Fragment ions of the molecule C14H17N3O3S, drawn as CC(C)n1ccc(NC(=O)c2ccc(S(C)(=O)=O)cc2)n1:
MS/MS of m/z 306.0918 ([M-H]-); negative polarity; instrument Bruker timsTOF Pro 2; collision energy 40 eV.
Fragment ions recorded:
264.044:7[C11H10N3O3S-] 186.060:2 185.059:3 184.050:3[C10H6N3O-] 155.017:100[C7H7O2S-] 150.067:2[C7H8N3O-] 142.009:2 139.993:71 108.020:38[C4H2N3O-] 78.985:36[CH3O2S-]
CCS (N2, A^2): 261.1
